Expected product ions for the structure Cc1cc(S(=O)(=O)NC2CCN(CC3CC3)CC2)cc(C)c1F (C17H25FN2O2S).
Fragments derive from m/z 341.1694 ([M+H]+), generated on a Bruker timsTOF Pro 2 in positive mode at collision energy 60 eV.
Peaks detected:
(151.066 5),(144.058 19),(138.128 15),(127.055 11),(123.062 58),(122.097 5),(122.061 6),(116.061 9),(111.091 10),(110.097 10),(103.054 17),(96.081 18),(94.065 9),(84.081 100),(82.065 31),(81.034 6),(80.049 8),(77.039 12),(70.065 6),(67.054 5)
Collision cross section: 182.3
